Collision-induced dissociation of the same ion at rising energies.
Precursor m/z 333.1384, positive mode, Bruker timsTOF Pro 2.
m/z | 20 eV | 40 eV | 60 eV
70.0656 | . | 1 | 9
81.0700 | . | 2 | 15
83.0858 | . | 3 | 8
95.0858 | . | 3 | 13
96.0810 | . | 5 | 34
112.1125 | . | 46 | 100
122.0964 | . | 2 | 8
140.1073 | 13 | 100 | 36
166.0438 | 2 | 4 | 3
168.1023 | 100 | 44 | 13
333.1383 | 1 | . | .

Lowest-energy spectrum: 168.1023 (C9H14NO2+) on top. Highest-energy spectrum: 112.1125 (C7H14N+) on top.
Adduct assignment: [M+H]+
Assign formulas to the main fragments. 168.1023 C9H14NO2+, 140.1073 C8H14NO+, 112.1125 C7H14N+, 96.0810 C6H10N+, 95.0858 C7H11+, 81.0700 C6H9+
Give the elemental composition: C16H20N4O2S
Structure, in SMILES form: C1CCCC(=O)N(CC(=O)Nc2nc(-c3ccc[nH]3)cs2)CC1
